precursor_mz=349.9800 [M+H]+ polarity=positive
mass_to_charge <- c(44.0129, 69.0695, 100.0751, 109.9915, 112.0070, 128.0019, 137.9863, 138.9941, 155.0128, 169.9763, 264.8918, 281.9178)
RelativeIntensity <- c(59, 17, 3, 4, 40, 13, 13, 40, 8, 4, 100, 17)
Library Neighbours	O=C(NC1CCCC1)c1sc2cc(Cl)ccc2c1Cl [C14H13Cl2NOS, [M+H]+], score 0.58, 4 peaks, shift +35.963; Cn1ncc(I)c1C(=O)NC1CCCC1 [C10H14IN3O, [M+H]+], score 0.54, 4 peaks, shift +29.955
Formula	C12H13ClINO
Fragments	281.9178 C7H6ClINO+; 155.0128 C7H6ClNO+; 138.9941 C7H4ClO+; 137.9863 C7H3ClO+; 112.0070 C6H5Cl+; 109.9915 C6H3Cl+; 69.0695 C5H9+; 44.0129 CH2NO+
Smiles	O=C(NC1CCCC1)c1cc(I)ccc1Cl
Instrument	Orbitrap ID-X
Collision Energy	60% (normalized)
